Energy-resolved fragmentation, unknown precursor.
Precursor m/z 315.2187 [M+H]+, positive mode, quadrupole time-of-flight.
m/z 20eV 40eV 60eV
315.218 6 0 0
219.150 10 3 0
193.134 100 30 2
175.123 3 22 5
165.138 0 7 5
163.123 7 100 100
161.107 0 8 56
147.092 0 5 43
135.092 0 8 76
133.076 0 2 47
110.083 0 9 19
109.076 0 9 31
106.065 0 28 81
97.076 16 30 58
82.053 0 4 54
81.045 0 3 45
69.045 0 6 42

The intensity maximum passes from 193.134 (C11H17N2O+) at low energy to 163.123 (C10H15N2+) at high energy.
Label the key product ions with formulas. 219.150 C13H19N2O+, 193.134 C11H17N2O+, 175.123 C11H15N2+, 163.123 C10H15N2+, 161.107 C10H13N2+, 147.092 C9H11N2+, 135.092 C8H11N2+, 133.076 C8H9N2+. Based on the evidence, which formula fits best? C18H26N4O. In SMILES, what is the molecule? CCn1ccnc1C(NCc1cccnc1C)C1CCOCC1. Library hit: [(1-ethyl-1H-imidazol-2-yl)(oxan-4-yl)methyl][(2-methylpyridin-3-yl)methyl]amine.
